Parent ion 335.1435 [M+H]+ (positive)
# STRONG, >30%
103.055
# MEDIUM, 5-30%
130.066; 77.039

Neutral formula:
C17H22N2O3S
Peak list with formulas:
130.066 C9H8N+, 77.039 C6H5+
Substructure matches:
sulfonamide; benzene ring
What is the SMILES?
C=CCN(Cc1coc(-c2ccccc2)n1)S(=O)(=O)C(C)(C)C
MS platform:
Bruker timsTOF Pro 2
CE:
60 eV
